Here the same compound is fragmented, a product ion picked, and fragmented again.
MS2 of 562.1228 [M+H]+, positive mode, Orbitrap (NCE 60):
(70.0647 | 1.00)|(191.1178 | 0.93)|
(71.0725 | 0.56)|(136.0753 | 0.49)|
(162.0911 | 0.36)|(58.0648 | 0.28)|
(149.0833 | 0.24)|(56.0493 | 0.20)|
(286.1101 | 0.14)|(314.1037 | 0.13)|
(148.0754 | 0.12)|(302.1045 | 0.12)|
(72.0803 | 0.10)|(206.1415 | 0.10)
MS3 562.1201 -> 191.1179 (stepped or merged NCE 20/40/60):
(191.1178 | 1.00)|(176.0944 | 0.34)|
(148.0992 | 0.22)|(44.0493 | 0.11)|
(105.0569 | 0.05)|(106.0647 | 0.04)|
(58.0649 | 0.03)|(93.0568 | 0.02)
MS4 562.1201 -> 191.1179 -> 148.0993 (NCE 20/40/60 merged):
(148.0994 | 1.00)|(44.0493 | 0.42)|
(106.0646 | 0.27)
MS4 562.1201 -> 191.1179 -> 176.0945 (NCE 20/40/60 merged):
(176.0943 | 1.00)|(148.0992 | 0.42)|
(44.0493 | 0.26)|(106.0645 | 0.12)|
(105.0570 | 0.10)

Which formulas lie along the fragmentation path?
C23H29BrN7O3S+ -(C12H14BrN5O2S)-> C11H15N2O+ -(C2H3O)-> C9H12N2+
C23H29BrN7O3S+ -(C12H14BrN5O2S)-> C11H15N2O+ -(CH3)-> C10H12N2O+
Question: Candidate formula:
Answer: C23H28BrN7O3S
Question: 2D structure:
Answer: CNS(=O)(=O)c1ccccc1Nc1nc(Nc2ccc(N3CCN(C)CC3)cc2OC)ncc1Br
Question: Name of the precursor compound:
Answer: ALK inhibitor 1
